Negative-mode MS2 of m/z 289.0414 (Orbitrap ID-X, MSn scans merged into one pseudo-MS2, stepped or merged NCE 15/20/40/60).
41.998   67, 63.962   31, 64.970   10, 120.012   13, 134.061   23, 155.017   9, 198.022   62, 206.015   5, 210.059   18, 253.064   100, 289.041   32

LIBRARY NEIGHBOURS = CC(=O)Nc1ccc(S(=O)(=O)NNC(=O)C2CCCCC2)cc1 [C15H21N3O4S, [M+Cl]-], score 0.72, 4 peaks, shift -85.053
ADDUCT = [M+Cl]-
NEUTRAL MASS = 254.0725
FORMULA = C11H14N2O3S
FRAGMENTS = 253.064 C11H13N2O3S-, 198.022 C8H8NO3S-, 134.061 C8H8NO-, 63.962 O2S-, 41.998 CNO-
DIAGNOSTIC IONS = 41.998 = cyanate
SMILES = Cc1ccc(S(=O)(=O)NC2CC2)cc1C(N)=O
